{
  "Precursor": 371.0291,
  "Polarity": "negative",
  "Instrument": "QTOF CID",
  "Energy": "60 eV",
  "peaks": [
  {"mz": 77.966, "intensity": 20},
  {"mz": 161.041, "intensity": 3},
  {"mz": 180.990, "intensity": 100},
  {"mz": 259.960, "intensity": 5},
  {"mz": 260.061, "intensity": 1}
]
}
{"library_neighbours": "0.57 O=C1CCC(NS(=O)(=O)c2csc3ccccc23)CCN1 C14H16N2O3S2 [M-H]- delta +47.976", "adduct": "[M-H]-", "candidate_formulas": "C15H17ClN2O3S2 (-1.4 ppm), C14H12ClF2N4O2P (+2.5 ppm), C21H9ClF4 (+9.4 ppm), C18H13O7P (-9.4 ppm); 200 CHNOPSFCl formulas within 10 ppm", "formula": "C15H17ClN2O3S2", "precursor_ion": "C15H16ClN2O3S2-", "smiles": "Cc1sc2ccc(Cl)cc2c1S(=O)(=O)NC1CCCCNC1=O"}
